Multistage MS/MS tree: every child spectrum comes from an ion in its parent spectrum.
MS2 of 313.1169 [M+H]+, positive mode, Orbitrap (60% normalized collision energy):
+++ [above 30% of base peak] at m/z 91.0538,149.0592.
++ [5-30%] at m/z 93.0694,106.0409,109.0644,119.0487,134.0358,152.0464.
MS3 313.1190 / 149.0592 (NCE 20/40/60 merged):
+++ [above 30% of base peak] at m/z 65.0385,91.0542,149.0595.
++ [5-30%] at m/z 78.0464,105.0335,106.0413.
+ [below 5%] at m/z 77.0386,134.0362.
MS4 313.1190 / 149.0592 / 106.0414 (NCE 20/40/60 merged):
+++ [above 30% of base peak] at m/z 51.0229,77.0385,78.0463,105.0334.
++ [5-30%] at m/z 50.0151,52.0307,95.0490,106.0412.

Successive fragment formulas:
C17H17N2O4+, minus C8H8N2O2 gives C9H9O2+, minus C2H3O gives C7H6O+
Candidate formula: C17H16N2O4. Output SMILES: c12ccc(NC(=O)c3cccc(C)c3OC)cc1NC(=O)CO2.
